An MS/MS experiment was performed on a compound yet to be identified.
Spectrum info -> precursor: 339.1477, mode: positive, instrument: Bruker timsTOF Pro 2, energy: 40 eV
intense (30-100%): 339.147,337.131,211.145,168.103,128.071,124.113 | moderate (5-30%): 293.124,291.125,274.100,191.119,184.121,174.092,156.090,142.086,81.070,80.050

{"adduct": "[M+H]+", "neutral_mass": "338.1397", "formula": "C17H23ClN2O3", "name": "9-[2-(3-chlorophenoxy)ethyl]-4-hydroxy-2,9-diazaspiro[5.5]undecan-1-one", "smiles": "c1(OCCN2CCC3(CC2)CC(O)CNC3=O)cccc(Cl)c1"}
